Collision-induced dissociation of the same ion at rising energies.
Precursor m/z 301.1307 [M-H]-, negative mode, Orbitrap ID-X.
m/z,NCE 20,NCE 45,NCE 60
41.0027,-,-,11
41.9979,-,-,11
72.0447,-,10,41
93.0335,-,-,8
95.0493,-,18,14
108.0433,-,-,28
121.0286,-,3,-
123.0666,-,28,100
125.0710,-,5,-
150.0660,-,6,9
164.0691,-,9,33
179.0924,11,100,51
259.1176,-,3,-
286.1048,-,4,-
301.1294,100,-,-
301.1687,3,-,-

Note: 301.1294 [C15H17N4O3-] is the top peak at low CE, replaced by 123.0666 [C5H7N4-] once the energy is high.
Q: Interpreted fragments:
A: 179.0924 C8H11N4O-; 164.0691 C7H8N4O-; 123.0666 C5H7N4-; 108.0433 C4H4N4-; 95.0493 C6H7O-; 72.0447 C3H6NO-; 41.9979 CNO-; 41.0027 C2HO-
Q: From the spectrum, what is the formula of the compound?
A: C15H18N4O3
Q: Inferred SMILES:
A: Cc1cc(C(=O)Nc2nn(C)c3c2CC(C)C(=O)N3)c(C)o1
